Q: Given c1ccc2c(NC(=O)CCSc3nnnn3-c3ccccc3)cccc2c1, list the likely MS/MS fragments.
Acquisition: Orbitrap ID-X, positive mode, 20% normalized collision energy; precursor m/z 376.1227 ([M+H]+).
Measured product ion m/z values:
≤ 5 %:
55.0179 [C3H3O+]; 142.0650 [C10H8N+]
5–30 %:
233.0492 [C10H9N4OS+]; 151.0323; 230.0634 [C13H12NOS+]
> 30 %:
198.0913 [C13H12NO+]
